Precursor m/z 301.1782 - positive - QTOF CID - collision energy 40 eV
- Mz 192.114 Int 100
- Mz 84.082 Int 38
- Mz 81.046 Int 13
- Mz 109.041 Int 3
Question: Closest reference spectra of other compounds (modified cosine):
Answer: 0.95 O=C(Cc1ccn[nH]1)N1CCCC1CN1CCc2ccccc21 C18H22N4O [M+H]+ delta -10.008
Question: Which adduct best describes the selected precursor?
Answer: [M+H]+
Question: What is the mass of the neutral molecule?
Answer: 300.1699
Question: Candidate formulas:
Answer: C15H20N6O (+3.5 ppm), C15H28N2S2 (+5.1 ppm), C11H26ClFN4O2 (-6.4 ppm), C10H20F4N6 (+7.9 ppm), C14H27F3OS (-8.5 ppm); 21 CHNOPSFCl formulas within 10 ppm
Question: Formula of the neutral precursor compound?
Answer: C15H20N6O
Question: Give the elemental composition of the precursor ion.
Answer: C15H21N6O+
Question: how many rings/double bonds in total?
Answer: 9
Question: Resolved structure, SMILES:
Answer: O=C(Cc1ccn[nH]1)N1CCCC1Cn1cc(C2CC2)nn1
